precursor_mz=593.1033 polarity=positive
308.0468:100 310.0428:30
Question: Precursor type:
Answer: [2M+Na]+
Question: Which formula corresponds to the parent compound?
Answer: C13H13ClFNO3
Question: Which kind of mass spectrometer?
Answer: Bruker timsTOF Pro 2
Question: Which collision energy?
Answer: 20/40/60 eV combined
Question: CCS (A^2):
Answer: 224.2
